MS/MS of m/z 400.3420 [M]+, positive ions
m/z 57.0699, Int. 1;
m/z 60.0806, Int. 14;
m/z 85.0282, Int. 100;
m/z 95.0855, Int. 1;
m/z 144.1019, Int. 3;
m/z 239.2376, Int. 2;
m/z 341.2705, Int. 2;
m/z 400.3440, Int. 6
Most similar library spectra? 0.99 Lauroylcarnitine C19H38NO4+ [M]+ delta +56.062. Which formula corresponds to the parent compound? C23H46NO4+. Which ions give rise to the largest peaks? 85.0282 C4H5O2+, 60.0806 C3H10N+. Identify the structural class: Fatty Acyls / Fatty acid esters. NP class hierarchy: Fatty acids; Fatty esters; Fatty acyl carnitines. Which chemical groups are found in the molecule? carboxylic acid, ester, quaternary ammonium, long alkyl chain. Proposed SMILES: CCCCCCCCCCCCCCCC(=O)OC(CC(=O)O)C[N+](C)(C)C. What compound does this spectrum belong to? L-Palmitoylcarnitine. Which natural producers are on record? Homo sapiens. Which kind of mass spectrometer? Orbitrap ID-X. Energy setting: NCE 30%.
